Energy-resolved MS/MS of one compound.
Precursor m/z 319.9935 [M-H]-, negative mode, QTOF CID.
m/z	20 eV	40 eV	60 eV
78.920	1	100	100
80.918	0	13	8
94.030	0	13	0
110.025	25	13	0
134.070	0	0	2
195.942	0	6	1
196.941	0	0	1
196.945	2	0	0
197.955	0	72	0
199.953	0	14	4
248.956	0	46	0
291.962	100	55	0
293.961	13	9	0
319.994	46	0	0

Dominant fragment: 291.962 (C12H7BrNO3-) at low energy, 78.920 (Br-) at high energy.
Fragments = 291.962 C12H7BrNO3-, 197.955 C7H5BrNO-, 110.025 C5H4NO2-, 94.030 C5H4NO-, 78.920 Br-
Formula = C14H12BrNO3
Smiles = O=C(NC1CCOc2c(Br)cccc21)c1ccoc1
